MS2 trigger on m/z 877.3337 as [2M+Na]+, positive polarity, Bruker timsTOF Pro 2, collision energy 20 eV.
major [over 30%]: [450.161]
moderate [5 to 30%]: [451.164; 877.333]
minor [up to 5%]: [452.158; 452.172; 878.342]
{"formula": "C20H24F3N3O4", "fragments": "450.161 C20H24F3N3NaO4+", "rdbe": "9"}
